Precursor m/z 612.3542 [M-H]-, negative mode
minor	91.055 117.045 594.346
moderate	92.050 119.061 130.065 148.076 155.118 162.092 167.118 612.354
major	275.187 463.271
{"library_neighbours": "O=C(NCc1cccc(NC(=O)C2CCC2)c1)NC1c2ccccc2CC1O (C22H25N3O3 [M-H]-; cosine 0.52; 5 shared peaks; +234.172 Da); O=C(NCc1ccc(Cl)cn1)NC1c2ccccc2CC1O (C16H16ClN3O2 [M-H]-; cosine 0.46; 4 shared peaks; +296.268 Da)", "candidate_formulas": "C36H47N5O4 (-2.2 ppm), C30H60ClNO5S2 (+2.2 ppm), C25H52ClF4N5O5 (+3.5 ppm), C39H51NO3S (+4.1 ppm), C32H56Cl2F3NO2 (-4.1 ppm); 122 CHNOPSFCl formulas within 5 ppm", "formula": "C36H47N5O4", "class": "Amino acids, peptides, and analogues", "name": "indinavir", "smiles": "C(C)(C)(C)NC(=O)C1CN(Cc2cccnc2)CCN1CC(O)CC(Cc1ccccc1)C(=O)NC1c2ccccc2CC1O", "instrument": "Orbitrap ID-X", "collision_energy": "stepped or merged NCE 20/30/60"}
